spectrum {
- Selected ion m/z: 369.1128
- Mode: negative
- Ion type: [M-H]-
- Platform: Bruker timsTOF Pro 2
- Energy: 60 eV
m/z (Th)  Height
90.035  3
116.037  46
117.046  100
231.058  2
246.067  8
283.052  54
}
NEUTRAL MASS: 370.1197
CANDIDATE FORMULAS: C19H19ClN4O2 (+1.1 ppm), C21H19FO5 (-4.3 ppm), C9H22F3N4O6P (-7.6 ppm); 122 CHNOPSFCl formulas within 10 ppm
FORMULA: C19H19ClN4O2
NAME: N-{3-chloro-4-[(morpholin-4-yl)methyl]phenyl}-1H-indazole-7-carboxamide
SMILES: O=C(Nc1ccc(CN2CCOCC2)c(Cl)c1)c1cccc2cn[nH]c12
